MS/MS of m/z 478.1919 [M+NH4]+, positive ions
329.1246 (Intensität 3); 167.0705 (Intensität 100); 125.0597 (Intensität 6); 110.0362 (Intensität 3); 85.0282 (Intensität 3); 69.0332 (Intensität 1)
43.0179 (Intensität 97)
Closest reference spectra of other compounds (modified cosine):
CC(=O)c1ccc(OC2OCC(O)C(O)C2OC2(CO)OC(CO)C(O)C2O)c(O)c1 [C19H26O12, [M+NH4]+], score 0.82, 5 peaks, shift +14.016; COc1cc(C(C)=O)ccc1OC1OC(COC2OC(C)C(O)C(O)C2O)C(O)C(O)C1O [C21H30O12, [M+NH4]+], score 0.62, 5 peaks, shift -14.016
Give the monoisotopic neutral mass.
460.1581
From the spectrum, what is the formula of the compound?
C20H28O12
Product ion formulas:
329.1246 C15H21O8+; 167.0705 C9H11O3+; 125.0597 C7H9O2+; 43.0179 C2H3O+
To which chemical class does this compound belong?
Organic oxygen compounds > Organooxygen compounds > Carbohydrates and carbohydrate conjugates
Q: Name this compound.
Neolloydosin
Structure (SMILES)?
COc1cc(C(C)=O)ccc1OC1OC(COC2OCC(O)C(O)C2O)C(O)C(O)C1O
Which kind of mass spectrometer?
Orbitrap ID-X, MSn scans merged into one pseudo-MS2
Which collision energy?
stepped or merged NCE 15/20/40/60
